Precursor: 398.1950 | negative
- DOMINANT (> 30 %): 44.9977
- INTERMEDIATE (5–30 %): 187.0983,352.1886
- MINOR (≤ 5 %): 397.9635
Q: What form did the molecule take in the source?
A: [M+HCOO]-
Q: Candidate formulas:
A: C16H32ClNO5 (-0.3 ppm), C15H32FN3OS2 (-0.8 ppm), C18H23N7O (+1.1 ppm), C17H36ClNS2 (-2.8 ppm), C13H23F4N7 (+4.8 ppm); 20 CHNOPSFCl formulas within 5 ppm
Q: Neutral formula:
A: C18H23N7O
Q: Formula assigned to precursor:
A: C19H24N7O3-
Q: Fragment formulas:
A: 352.1886 C18H22N7O-, 187.0983 C10H11N4-
Q: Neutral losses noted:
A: CH2O2 (formic acid from the adduct) to 352.1886
Q: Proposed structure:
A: Cc1c(C(C)NC(=O)N2CCN(c3ccc(C#N)cn3)CC2)cnn1C
Q: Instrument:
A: Orbitrap ID-X
Q: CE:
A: 15% (normalized)
